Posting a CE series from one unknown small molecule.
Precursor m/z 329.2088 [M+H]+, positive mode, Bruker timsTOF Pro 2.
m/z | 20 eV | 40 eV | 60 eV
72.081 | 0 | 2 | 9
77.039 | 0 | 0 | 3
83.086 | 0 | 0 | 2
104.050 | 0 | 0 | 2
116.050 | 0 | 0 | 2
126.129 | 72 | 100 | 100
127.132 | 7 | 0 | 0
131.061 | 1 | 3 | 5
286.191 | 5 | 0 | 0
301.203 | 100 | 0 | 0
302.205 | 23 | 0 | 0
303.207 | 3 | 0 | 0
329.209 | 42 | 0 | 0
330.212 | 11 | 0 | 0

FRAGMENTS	126.129 C8H16N+
FORMULA	C17H24N6O
SMILES	CC(C(=O)NCc1ccc(-c2nnn[nH]2)cc1)N1CCCCCC1
NAME	2-(azepan-1-yl)-N-{[4-(1H-1,2,3,4-tetrazol-5-yl)phenyl]methyl}propanamide
